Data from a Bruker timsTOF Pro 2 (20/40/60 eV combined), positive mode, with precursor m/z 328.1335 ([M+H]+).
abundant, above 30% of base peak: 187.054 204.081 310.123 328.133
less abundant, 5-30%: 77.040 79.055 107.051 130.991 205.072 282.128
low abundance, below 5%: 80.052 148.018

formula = C14H21N3O4S
smiles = CC(C)Cn1cnc(S(=O)(=O)N2C3CCC2C(C(=O)O)C3)c1
